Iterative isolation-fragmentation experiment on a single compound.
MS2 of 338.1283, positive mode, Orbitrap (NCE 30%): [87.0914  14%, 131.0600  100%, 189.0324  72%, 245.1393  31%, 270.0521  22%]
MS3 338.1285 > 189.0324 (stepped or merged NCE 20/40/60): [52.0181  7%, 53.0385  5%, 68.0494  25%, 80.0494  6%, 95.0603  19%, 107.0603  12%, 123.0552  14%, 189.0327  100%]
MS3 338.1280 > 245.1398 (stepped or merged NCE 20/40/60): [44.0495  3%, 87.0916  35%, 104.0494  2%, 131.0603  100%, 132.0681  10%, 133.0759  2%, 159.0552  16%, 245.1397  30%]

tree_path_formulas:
C14H20N5O3S+ -(C8H11N3)-> C6H9N2O3S+
C14H20N5O3S+ -(CH3NO2S)-> C13H17N4O+
{"adduct": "[M+H]+", "formula": "C14H19N5O3S", "smiles": "CNS(=O)(=O)N1CCN(C(=O)Cc2c[nH]c3ncccc23)CC1"}
